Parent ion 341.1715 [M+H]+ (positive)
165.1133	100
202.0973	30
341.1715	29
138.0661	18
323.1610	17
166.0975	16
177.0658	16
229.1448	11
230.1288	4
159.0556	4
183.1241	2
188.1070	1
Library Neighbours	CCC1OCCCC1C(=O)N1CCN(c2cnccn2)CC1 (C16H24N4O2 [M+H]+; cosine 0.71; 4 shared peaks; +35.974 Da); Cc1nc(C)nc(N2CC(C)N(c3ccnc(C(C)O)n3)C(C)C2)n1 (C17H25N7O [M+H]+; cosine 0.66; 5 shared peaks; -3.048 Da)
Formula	C17H20N6O2
Fragments	202.0973 C11H12N3O+; 165.1133 C8H13N4+; 138.0661 C6H8N3O+
Groups	amide, benzene ring, pyrazole
Smiles	CCN(CCNC(=O)c1ccn[nH]1)C(=O)c1cc(C)cc2cn[nH]c12
Instrument	Orbitrap ID-X
Collision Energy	15% (normalized)
